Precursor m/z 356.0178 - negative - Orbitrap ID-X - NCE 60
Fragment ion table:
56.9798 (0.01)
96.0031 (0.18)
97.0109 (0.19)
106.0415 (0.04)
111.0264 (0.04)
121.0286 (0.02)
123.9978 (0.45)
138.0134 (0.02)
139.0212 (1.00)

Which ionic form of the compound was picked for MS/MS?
[M-H]-
Give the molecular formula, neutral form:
C15H16ClNO3S2
Structure, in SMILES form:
CC(=O)c1ccc(CCNS(=O)(=O)c2cccc(Cl)c2C)s1
